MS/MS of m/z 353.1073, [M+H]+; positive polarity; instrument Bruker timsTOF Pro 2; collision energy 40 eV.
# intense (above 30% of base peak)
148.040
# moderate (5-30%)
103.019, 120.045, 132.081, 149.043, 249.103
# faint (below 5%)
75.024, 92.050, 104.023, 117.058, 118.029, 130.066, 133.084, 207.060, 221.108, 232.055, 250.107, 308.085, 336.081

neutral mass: 352.0994
precursor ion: C18H17N4O2S+
fragments: 148.040 C8H6NO2+, 120.045 C7H6NO+, 103.019 C7H3O+
formula: C18H16N4O2S
rdbe: 13
groups: amide; benzene ring
smiles: Cc1ccc(-c2nnc(NC(=O)c3ccc(C(N)=O)cc3)s2)c(C)c1
